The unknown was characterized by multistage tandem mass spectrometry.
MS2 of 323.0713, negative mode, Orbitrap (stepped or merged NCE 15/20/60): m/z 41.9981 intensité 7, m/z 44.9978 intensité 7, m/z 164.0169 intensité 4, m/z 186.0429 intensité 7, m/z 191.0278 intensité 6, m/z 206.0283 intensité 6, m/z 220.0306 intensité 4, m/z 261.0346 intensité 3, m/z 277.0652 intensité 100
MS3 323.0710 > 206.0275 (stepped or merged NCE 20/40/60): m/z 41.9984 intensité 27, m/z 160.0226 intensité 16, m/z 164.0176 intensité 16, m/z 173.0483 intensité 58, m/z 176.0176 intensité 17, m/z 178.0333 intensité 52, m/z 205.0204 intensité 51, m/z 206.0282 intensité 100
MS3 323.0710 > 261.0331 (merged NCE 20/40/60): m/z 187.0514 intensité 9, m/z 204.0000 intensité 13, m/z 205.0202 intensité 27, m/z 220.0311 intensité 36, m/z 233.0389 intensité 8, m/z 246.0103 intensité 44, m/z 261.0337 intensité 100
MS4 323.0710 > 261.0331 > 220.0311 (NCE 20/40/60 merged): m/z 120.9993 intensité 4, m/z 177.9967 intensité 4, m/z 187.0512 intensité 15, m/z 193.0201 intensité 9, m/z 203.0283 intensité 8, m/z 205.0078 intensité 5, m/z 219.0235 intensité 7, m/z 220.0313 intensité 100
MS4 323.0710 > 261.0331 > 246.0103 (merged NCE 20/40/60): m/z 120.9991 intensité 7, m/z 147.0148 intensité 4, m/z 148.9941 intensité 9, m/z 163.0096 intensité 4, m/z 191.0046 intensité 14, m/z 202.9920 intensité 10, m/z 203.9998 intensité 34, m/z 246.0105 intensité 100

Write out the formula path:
C14H15N2O5S- -(C4H7NO3)-> C10H8NO2S-
C14H15N2O5S- -(C2H6O2)-> C12H9N2O3S- -(C2HO)-> C10H8N2O2S-
C14H15N2O5S- -(C2H6O2)-> C12H9N2O3S- -(CH3)-> C11H6N2O3S-
ADDUCT	[M+HCOO]-
FORMULA	C13H14N2O3S
SMILES	CC1(O)CN(C(=O)c2ccc3c(c2)NC(=O)CS3)C1
